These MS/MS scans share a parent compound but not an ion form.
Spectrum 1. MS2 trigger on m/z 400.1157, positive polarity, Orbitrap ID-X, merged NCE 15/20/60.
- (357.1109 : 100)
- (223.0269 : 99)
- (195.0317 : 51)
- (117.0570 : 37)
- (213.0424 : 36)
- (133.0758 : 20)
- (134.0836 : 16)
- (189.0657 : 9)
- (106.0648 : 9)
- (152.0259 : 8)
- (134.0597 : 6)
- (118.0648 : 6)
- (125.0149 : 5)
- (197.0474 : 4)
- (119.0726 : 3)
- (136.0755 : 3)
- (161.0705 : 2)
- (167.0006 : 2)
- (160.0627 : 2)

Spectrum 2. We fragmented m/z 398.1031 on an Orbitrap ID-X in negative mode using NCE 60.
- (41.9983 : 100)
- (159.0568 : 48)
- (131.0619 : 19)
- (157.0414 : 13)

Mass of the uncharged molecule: 399.1084 from 400.1157 as [M+H]+, 399.1104 from 398.1031 as [M-H]-.
Which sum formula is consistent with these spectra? C19H18ClN5O3. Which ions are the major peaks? from the [M+H]+ precursor, 357.1109 C18H18ClN4O2+, 223.0269 C10H8ClN2O2+, 195.0317 C9H8ClN2O+, 133.0758 C8H9N2+, 117.0570 C8H7N+. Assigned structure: NC(=O)N1CCc2cc(NC(=O)c3cc(N4CCNC4=O)ccc3Cl)ccc21.
